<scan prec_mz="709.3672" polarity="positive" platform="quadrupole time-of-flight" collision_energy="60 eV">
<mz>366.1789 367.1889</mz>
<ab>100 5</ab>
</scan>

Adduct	[2M+Na]+
Formula	C19H25N3O3
